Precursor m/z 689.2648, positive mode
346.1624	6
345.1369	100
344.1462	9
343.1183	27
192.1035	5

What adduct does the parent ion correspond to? [2M+H]+
Formula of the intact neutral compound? C19H21ClN2O2
Enter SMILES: CC1COC(c2ccccc2Cl)CN1C(=O)c1ccc(CN)cc1
Instrument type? Bruker timsTOF Pro 2
CE: 20 eV
CCS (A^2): 250.6
